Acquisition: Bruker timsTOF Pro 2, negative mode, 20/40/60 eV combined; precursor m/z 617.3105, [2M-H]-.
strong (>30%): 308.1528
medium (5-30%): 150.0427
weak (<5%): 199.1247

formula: C17H19N5O
name: 6-{[6-(propan-2-yl)-2,3-dihydro-1H-inden-1-yl]amino}-1H,4H,7H-pyrazolo[3,4-d]pyrimidin-4-one
smiles: CC(C)c1ccc2c(c1)C(Nc1nc(=O)c3cn[nH]c3[nH]1)CC2
